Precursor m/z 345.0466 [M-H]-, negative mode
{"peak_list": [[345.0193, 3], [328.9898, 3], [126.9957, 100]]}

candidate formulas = C23H7FN2O (-1.1 ppm), C17H15ClN2O2S (-1.2 ppm), C9H17Cl2FN6OS (-2.0 ppm), C10H15FO12 (-2.5 ppm); 61 CHNOPSFCl formulas within 5 ppm
formula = C17H15ClN2O2S
precursor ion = C17H14ClN2O2S-
fragments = 126.9957 C6H4ClO-
smiles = O=C(COc1ccccc1Cl)NC(=S)N1CCc2ccccc21
instrument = Orbitrap ID-X
collision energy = NCE 30%
